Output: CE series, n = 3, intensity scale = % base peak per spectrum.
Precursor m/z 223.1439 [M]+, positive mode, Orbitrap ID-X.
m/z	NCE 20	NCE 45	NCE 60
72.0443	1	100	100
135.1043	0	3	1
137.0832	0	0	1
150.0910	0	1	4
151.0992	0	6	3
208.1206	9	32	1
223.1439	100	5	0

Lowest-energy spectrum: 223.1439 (C12H19N2O2+) on top. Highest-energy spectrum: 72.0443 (C3H6NO+) on top.
fragments	208.1206 C11H16N2O2+, 72.0443 C3H6NO+
formula	C12H19N2O2+
name	Neostigmine
smiles	CN(C)C(=O)Oc1cccc([N+](C)(C)C)c1
